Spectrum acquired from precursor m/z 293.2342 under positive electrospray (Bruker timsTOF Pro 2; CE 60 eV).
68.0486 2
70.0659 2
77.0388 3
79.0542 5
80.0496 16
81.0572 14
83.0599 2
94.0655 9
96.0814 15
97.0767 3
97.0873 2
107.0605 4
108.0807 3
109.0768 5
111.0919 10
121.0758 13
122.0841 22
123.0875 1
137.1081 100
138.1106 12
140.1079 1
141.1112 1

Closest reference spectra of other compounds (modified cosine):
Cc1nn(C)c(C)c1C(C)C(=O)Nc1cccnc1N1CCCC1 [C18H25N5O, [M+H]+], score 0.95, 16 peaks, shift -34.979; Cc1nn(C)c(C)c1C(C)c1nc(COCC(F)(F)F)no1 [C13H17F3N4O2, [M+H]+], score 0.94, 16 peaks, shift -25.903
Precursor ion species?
[M+H]+
Mass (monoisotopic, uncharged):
292.2263
Formulas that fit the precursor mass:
C13H29FN4O2 (-1.8 ppm), C16H28N4O (+2.1 ppm), C15H33ClN2O (-4.2 ppm), C15H32O5 (+6.7 ppm), C13H32N4OS (-9.4 ppm); 7 CHNOPSFCl formulas within 10 ppm
Suggest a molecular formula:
C16H28N4O
PRECURSOR_FORMULA:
C16H29N4O+
Main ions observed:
137.1081 C8H13N2+; 122.0841 C7H10N2+; 121.0758 C7H9N2+; 111.0919 C6H11N2+; 96.0814 C6H10N+; 94.0655 C6H8N+; 81.0572 C5H7N+; 80.0496 C5H6N+
Which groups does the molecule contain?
amide; tertiary amine; piperidine; pyrazole
Can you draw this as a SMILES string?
Cc1nn(C)c(C)c1C(C)NC(=O)CC1CCN(C)CC1
Identified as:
2-(1-methylpiperidin-4-yl)-N-[1-(1,3,5-trimethyl-1H-pyrazol-4-yl)ethyl]acetamide
